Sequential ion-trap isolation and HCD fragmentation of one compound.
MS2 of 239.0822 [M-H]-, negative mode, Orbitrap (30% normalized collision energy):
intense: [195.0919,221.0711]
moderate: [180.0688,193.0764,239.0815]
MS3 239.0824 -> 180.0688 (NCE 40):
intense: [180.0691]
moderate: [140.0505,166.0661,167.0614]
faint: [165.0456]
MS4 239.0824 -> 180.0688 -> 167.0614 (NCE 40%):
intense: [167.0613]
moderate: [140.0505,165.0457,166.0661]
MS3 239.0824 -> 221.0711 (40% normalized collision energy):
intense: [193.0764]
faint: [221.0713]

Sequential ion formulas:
C14H11N2O2- -(C2H3O2)-> C12H8N2- -(CH)-> C11H7N2-
C14H11N2O2- -(H2O)-> C14H9N2O-
FORMULA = C14H12N2O2
NAME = 3-(9H-pyrido(3,4-b)indol-1-yl)propanoic acid
SMILES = O=C(O)CCc1nccc2c1[nH]c1ccccc12
